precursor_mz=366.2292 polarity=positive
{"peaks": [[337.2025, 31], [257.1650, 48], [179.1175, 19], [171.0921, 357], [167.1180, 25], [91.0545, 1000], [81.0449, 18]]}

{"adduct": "[M+H]+", "neutral_mass": "365.2216", "candidate_formulas": "C21H27N5O (+1.0 ppm), C18H28FN5O2 (-2.1 ppm), C21H35NS2 (+2.3 ppm); 24 CHNOPSFCl formulas within 10 ppm", "formula": "C21H27N5O", "groups": "secondary amine, benzene ring, pyrazole", "smiles": "CCn1nccc1C1OCCC1CNCc1cnn(Cc2ccccc2)c1", "name": "[(1-benzyl-1H-pyrazol-4-yl)methyl]({[(2R,3S)-2-(1-ethyl-1H-pyrazol-5-yl)oxolan-3-yl]methyl})amine", "instrument": "Bruker timsTOF Pro 2", "collision_energy": "40 eV", "ccs": "178.2"}
